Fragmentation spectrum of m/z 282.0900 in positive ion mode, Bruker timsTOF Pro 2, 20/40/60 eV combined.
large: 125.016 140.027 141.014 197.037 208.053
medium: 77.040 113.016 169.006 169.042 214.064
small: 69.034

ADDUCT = [M+H]+
FORMULA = C14H16ClNO3
RDBE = 7
GROUPS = ester, amide, benzene ring, aryl chloride
SMILES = CCOC(=O)C(NC(=O)C1CC1)c1ccc(Cl)cc1
NAME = ethyl 2-(4-chlorophenyl)-2-(cyclopropylformamido)acetate
